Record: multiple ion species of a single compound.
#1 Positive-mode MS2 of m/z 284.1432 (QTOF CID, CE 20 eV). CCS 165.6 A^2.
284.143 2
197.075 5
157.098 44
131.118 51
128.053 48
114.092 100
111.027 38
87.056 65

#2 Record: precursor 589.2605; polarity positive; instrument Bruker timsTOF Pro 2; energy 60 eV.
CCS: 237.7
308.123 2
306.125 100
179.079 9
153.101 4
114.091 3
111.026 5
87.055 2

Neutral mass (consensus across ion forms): 283.1359 from 284.1432 as [M+H]+; 283.1356 from 589.2605 as [2M+Na]+
1. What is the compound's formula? C13H21N3O2S
2. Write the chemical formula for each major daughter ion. from the [2M+Na]+ precursor, 306.125 C13H21N3NaO2S+, 179.079 C7H12N2NaO2+, 114.091 C6H12NO+, 111.026 C6H7S+
3. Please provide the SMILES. CC(C)C(=O)NCCNC(=O)NCCc1cccs1
